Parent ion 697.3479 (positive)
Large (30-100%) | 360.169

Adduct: [2M+Na]+
Formula: C20H23N3O2
Fragments: 360.169 C20H23N3NaO2+
Instrument: Bruker timsTOF Pro 2
Collision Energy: 20 eV
Ccs: 259.6
